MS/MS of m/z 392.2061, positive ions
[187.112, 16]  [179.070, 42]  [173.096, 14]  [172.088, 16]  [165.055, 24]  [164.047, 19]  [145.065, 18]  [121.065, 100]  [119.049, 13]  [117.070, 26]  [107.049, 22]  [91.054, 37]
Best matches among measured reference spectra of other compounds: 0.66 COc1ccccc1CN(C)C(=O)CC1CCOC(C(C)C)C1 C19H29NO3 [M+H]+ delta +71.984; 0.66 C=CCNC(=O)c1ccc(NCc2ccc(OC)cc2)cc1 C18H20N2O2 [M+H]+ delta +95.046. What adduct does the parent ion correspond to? [M+NH4]+. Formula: C21H26O6. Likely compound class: Phenylpropanoids and polyketides / Stilbenes. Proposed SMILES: COc1cc(CCc2ccc(OCC(O)C(C)(C)O)cc2)cc2c1OCO2. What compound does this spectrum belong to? 1-[4-[2-(7-methoxy-1,3-benzodioxol-5-yl)ethyl]phenoxy]-3-methylbutane-2,3-diol. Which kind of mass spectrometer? Orbitrap ID-X. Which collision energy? NCE 60.
